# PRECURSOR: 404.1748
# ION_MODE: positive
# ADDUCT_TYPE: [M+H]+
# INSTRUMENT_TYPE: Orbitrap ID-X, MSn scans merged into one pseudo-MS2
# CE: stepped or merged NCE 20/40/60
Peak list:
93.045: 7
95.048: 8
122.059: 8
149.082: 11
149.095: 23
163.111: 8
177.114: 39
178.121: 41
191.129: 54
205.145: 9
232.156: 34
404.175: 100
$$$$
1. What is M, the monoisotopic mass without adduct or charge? 403.1678
2. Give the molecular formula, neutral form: C19H25N5O3S
3. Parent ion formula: C19H26N5O3S+
4. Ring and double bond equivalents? 10
5. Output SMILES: CCC1CN2C=NC(N3CCN(S(=O)(=O)c4cccc(OC)c4)CC3)=CC2=N1
6. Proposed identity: 1-{2-ETHYL-2H,3H-IMIDAZO[1,2-C]PYRIMIDIN-7-YL}-4-(3-METHOXYBENZENESULFONYL)PIPERAZINE
